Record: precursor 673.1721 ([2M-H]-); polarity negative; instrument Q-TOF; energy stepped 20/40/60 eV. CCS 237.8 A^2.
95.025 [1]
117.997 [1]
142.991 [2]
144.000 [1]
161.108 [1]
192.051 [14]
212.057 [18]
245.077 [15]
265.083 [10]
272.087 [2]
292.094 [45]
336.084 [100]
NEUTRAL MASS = 337.0908
FORMULA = C12H17F2N3O4S
SMILES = CC1CN(S(=O)(=O)c2cnn(CC(=O)O)c2)CC(C)C1(F)F
